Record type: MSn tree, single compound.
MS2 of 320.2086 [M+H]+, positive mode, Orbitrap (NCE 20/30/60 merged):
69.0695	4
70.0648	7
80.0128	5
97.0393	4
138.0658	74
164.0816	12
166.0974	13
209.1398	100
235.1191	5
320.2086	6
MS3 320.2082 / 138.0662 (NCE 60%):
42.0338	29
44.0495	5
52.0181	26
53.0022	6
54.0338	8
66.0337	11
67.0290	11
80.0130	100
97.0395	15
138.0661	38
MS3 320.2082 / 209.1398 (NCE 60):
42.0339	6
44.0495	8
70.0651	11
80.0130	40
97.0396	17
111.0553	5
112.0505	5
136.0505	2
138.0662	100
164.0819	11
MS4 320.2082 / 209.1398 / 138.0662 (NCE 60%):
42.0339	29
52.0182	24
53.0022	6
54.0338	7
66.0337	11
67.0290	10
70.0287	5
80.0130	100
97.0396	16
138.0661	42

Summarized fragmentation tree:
C16H26N5O2+, minus C10H18N2O gives C6H8N3O+
C16H26N5O2+, minus C6H9NO gives C10H17N4O+, minus C4H9N gives C6H8N3O+
FORMULA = C16H25N5O2
SMILES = CCOc1ccc(N2CCN(C(=O)NC3CCCC3)CC2)nn1
